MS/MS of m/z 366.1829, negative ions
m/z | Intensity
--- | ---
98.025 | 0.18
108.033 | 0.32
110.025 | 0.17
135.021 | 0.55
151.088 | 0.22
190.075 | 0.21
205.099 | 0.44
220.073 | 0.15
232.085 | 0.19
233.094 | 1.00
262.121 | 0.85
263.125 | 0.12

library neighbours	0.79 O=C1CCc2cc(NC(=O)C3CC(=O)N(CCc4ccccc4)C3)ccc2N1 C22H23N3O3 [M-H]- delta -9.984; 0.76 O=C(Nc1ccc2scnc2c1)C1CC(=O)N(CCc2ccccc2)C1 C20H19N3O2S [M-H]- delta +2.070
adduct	[M-H]-
formula	C21H25N3O3
groups	amide; lactam; benzene ring; pyridine
smiles	CCCn1cc(NC(=O)C2CC(=O)N(CCc3ccccc3)C2)ccc1=O
instrument	Bruker timsTOF Pro 2
collision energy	40 eV
ccs	198.9
